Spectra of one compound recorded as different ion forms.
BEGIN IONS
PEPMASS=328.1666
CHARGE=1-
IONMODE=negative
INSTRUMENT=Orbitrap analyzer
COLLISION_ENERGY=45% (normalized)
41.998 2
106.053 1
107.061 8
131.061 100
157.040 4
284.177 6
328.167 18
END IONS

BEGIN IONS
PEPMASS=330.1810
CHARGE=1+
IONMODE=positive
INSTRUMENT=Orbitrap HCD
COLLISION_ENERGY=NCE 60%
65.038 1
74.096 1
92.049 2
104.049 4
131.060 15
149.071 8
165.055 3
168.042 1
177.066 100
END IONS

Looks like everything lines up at 329.1739 from 328.1666 as [M-H]-; 329.1737 from 330.1810 as [M+H]+ neutral.
Formula: C18H23N3O3
Fragments: from the [M+H]+ precursor, 165.055 C9H9O3+; 131.060 C8H7N2+
Smiles: Cc1cccc2nc(C(=O)N3CCCC(C(C)(C)C(=O)O)C3)cn12
